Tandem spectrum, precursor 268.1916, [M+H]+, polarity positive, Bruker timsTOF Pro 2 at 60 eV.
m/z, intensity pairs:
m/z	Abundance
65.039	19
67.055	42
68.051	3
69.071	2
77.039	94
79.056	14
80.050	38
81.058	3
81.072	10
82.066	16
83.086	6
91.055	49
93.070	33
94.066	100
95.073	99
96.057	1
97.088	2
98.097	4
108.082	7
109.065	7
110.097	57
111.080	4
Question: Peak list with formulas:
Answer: 95.073 C6H9N+; 94.066 C6H8N+; 77.039 C6H5+
Question: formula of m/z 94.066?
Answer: C6H8N+
Question: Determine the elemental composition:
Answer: C15H25NO3
Question: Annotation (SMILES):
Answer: CCOC1CC(CO)(NC(=O)C2CC=CC2)C1(C)C
Question: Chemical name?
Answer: N-[3-ethoxy-1-(hydroxymethyl)-2,2-dimethylcyclobutyl]cyclopent-3-ene-1-carboxamide
